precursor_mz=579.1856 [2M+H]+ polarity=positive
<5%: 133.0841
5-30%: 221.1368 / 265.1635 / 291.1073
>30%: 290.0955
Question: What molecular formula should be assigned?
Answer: C14H15N3O2S
Question: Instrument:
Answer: Bruker timsTOF Pro 2
Question: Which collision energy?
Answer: 20 eV
Question: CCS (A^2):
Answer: 227.4
